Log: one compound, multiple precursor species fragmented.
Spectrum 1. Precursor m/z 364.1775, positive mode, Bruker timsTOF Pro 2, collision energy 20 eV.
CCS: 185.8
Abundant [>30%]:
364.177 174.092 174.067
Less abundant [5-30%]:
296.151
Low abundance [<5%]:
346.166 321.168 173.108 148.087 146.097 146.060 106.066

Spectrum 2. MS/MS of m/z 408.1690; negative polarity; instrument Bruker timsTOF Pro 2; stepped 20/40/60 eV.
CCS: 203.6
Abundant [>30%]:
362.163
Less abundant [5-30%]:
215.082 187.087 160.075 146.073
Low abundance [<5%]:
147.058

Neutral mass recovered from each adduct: 363.1702 from 364.1775 as [M+H]+; 363.1708 from 408.1690 as [M+HCOO]-.
{"formula": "C20H21N5O2", "fragments": "from the [M+H]+ precursor, 296.151 C16H18N5O+, 174.092 C11H12NO+, 174.067 C9H8N3O+", "smiles": "Cc1nn(C)c2ncc(C(=O)NCc3cccc(NC(=O)C4CC4)c3)cc12", "name": "N-[(3-cyclopropaneamidophenyl)methyl]-1,3-dimethyl-1H-pyrazolo[3,4-b]pyridine-5-carboxamide"}
